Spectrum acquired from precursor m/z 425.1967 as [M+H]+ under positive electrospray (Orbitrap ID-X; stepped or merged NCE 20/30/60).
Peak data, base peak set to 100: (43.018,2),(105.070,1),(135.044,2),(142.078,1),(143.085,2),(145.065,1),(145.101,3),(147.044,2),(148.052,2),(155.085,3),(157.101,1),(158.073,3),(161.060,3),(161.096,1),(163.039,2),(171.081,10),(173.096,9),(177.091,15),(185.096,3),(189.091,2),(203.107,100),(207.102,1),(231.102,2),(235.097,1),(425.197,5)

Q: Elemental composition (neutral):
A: C25H28O6
Q: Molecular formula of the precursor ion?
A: C25H29O6+
Q: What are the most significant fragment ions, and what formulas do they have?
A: 203.107 C13H15O2+; 177.091 C11H13O2+; 171.081 C12H11O+
Q: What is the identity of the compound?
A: Dihydromunduletone
Q: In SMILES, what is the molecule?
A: COc1c(CC(=O)c2cc3c(cc2O)OC(C)(C)C(O)C3)ccc2c1C=CC(C)(C)O2
